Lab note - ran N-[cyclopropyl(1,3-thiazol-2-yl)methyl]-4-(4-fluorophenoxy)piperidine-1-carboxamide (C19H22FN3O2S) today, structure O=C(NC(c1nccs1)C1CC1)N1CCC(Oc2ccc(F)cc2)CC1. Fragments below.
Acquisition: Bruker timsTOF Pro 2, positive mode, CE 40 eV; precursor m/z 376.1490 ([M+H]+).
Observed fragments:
BEGIN PEAKS
m/z:84.0817, height:6
m/z:123.0144, height:13
m/z:136.0222, height:25
m/z:138.0379, height:100
m/z:181.0438, height:2
m/z:196.1141, height:4
END PEAKS
